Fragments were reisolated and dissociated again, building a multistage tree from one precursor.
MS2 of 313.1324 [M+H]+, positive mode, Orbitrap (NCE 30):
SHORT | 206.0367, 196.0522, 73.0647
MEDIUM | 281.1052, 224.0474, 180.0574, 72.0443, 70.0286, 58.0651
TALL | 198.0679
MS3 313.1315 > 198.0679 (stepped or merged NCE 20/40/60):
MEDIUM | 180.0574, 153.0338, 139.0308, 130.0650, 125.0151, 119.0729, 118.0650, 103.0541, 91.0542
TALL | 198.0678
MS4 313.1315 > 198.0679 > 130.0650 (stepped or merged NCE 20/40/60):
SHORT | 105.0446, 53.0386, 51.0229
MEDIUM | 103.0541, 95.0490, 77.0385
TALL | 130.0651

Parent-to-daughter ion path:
C15H22ClN2O3+ -(C5H9NO2)-> C10H13ClNO+ -(CH5ClO)-> C9H8N+
Question: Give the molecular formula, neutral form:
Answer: C15H21ClN2O3
Question: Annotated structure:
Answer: COCC(C)NC(=O)N1CCOC(c2ccc(Cl)cc2)C1
